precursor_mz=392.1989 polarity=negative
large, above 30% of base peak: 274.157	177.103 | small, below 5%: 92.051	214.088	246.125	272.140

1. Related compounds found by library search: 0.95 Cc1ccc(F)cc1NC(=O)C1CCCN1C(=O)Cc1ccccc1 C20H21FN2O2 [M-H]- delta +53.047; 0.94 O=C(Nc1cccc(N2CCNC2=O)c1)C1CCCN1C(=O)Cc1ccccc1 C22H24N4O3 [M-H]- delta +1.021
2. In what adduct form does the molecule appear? [M-H]-
3. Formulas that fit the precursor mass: C11H30F2N7O4P (-0.8 ppm), C22H32ClNO3 (-2.3 ppm), C23H27N3O3 (+2.4 ppm), C14H32N7O2PS (-3.6 ppm), C18H36ClN3S2 (+5.7 ppm); 61 CHNOPSFCl formulas within 10 ppm
4. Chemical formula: C23H27N3O3
5. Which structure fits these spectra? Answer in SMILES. CC(C)NC(=O)c1ccc(NC(=O)C2CCCN2C(=O)Cc2ccccc2)cc1
6. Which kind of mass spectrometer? Bruker timsTOF Pro 2
7. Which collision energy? 40 eV
8. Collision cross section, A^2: 210.8
